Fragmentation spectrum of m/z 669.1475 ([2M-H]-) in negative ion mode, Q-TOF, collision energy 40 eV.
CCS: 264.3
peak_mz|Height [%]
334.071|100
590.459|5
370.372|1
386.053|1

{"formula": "C14H14ClN5O3", "precursor_ion": "C28H27Cl2N10O6-", "fragments": "334.071 C14H13ClN5O3-"}
